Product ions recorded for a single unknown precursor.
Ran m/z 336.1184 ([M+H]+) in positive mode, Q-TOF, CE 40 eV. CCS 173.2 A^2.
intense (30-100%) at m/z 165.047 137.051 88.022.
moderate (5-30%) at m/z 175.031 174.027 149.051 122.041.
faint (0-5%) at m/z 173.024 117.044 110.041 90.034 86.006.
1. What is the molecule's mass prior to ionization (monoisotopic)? 335.1104
2. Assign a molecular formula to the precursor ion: C16H19FN3O2S+
3. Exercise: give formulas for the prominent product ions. 175.031 C9H4FN2O+, 165.047 C8H6FN2O+, 149.051 C8H6FN2+, 137.051 C7H6FN2+, 117.044 C7H5N2+, 88.022 C3H6NS+
4. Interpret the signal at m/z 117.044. C7H5N2+
5. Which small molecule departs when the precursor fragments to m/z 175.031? C7H15NOS
6. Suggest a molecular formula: C16H18FN3O2S
7. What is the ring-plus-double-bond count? 9
8. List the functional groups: amide; thioether; benzene ring; aryl fluoride
9. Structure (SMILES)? O=C(N1CSCC1c1nc(-c2ccccc2F)no1)C(C)(C)C
10. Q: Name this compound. 1-{4-[3-(2-fluorophenyl)-1,2,4-oxadiazol-5-yl]-1,3-thiazolidin-3-yl}-2,2-dimethylpropan-1-one
